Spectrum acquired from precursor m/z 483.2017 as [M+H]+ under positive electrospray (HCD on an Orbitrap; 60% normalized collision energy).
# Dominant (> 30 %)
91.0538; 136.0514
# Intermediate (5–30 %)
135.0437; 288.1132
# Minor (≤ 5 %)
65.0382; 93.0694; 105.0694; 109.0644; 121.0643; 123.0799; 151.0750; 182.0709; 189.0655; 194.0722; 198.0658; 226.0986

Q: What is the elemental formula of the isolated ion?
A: C28H27N4O4+
Q: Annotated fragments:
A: 288.1132 C18H14N3O+; 198.0658 C11H8N3O+; 151.0750 C9H11O2+; 135.0437 C8H7O2+; 91.0538 C7H7+
Q: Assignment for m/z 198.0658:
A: C11H8N3O+
Q: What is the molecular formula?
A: C28H26N4O4
Q: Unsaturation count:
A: 18
Q: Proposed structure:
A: c1cccc2c1c1ncn(Cc3ccccc3)c(=O)c1n2CC(=O)NCc1cccc(OC)c1OC
